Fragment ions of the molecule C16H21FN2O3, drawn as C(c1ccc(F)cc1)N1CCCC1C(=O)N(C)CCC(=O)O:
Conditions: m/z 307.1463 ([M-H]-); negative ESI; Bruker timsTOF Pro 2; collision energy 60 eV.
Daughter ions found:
strong at m/z 72.046 [C3H6NO-] 95.030 [C6H4F-].
medium at m/z 58.030 [C2H4NO-] 84.044 [C4H6NO-] 114.036 134.040 [C8H5FN-] 135.045 [C8H7O2-] 160.056 [C10H7FN-].
weak at m/z 150.073 [C9H9FN-] 184.059.
CCS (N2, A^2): 174.8
